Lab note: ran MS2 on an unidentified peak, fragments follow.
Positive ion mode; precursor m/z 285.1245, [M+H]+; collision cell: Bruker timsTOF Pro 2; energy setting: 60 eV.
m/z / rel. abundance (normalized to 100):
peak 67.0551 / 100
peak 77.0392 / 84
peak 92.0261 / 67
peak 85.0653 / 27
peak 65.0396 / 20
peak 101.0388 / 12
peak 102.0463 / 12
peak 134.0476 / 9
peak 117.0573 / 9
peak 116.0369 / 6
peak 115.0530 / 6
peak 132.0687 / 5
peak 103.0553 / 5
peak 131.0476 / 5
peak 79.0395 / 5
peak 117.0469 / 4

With [M+H]+ as the ion type, we get M = 285.1245 - 1.0073 = 284.1172.
10 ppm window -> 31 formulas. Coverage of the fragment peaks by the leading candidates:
C13H17FN2O4 0.0 ppm, 97%
C16H16N2O3 +4.0 ppm, 96%
C11H17ClN6O +7.0 ppm, 97%
C10H17N6O2P +7.6 ppm, 97%
C11H14F2N6O -8.8 ppm, 97%
Coverage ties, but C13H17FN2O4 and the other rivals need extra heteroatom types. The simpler C16H16N2O3 is right (+4.0 ppm; RDBE 10).
My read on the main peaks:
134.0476 C7H6N2O+, loss of C9H11O2
116.0369 C7H4N2+, loss of C9H13O3
102.0463 C8H6+, loss of C8H11N2O3
101.0388 C8H5+, loss of C8H12N2O3
92.0261 C6H4O+, loss of C10H13N2O2
85.0653 C5H9O+, loss of C11H8N2O2
77.0392 C6H5+, loss of C10H12N2O3; phenyl
67.0551 C5H7+, loss of C11H10N2O3
65.0396 C5H5+, loss of C11H12N2O3
Candidate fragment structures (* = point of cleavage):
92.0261 *Oc1cccc(*)c1
85.0653 *C1CCOCC1
77.0392 *c1cccc(*)c1
Output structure n1c(-c2cccc(OCC#C)c2)noc1C1CCOCC1, formula C16H16N2O3.
